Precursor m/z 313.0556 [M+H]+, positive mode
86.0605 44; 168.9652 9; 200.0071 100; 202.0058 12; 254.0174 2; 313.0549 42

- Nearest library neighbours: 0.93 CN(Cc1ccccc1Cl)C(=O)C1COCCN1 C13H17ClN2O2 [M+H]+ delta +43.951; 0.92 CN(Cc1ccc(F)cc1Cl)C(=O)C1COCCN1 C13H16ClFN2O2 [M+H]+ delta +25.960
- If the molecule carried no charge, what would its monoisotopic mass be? 312.0473
- Elemental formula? C13H17BrN2O2
- Double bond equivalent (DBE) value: 6
- Name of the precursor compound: N-[(2-bromophenyl)methyl]-4-hydroxy-N-methylpyrrolidine-2-carboxamide
- Predicted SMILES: CN(Cc1ccccc1Br)C(=O)C1CC(O)CN1
- Which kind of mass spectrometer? Bruker timsTOF Pro 2
- CE: 20 eV
- Collision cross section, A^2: 163.1
